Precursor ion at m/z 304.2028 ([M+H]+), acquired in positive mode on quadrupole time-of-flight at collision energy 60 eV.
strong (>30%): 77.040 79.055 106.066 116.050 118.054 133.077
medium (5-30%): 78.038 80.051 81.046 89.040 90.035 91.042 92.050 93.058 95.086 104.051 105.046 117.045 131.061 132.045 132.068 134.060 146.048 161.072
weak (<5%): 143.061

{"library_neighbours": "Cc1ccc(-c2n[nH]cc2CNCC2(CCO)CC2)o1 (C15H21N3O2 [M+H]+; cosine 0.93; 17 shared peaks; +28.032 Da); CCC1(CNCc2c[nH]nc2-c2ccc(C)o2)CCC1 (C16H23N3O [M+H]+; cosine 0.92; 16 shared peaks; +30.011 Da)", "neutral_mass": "303.1947", "formula": "C17H25N3O2", "rdbe": "7", "groups": "methoxy; secondary amine; furan; pyrazole", "smiles": "COC1(CNCc2c[nH]nc2-c2ccc(C)o2)CCCCC1"}
